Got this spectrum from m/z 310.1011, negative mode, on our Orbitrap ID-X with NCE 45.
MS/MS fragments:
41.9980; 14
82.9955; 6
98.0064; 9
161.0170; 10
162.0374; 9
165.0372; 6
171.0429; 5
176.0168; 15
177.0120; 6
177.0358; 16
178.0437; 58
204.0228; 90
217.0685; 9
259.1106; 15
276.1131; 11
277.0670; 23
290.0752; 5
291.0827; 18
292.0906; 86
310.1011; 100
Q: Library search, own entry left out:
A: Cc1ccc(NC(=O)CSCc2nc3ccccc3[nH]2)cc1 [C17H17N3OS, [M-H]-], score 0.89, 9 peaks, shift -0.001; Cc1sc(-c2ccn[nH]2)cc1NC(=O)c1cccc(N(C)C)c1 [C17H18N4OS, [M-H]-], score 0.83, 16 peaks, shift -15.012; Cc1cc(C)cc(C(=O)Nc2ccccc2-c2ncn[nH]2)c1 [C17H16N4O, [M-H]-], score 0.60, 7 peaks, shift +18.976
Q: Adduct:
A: [M-H]-
Q: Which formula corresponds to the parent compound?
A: C17H17N3OS
Q: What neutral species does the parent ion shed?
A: H2O (water) to 292.0906
Q: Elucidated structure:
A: CCc1ccc(C(=O)Nc2cc(-c3ccn[nH]3)sc2C)cc1
Q: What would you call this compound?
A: 4-ETHYL-N-[2-METHYL-5-(1H-PYRAZOL-5-YL)THIOPHEN-3-YL]BENZAMIDE
